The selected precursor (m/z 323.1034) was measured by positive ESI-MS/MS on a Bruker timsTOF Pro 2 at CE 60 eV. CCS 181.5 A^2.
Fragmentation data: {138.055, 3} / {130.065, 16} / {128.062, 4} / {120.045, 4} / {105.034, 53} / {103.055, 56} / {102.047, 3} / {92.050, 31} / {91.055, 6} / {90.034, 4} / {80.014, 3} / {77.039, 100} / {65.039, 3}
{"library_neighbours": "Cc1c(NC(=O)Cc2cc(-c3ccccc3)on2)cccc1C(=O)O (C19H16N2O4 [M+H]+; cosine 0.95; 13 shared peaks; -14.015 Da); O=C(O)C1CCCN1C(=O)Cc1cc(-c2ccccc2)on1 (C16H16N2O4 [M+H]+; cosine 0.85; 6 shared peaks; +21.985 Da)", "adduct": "[M+H]+", "formula": "C18H14N2O4", "fragments": "130.065 C9H8N+, 120.045 C7H6NO+, 105.034 C7H5O+, 92.050 C6H6N+, 77.039 C6H5+", "smiles": "O=C(Cc1cc(-c2ccccc2)on1)Nc1cccc(C(=O)O)c1", "name": "3-[2-(5-phenyl-1,2-oxazol-3-yl)acetamido]benzoic acid"}
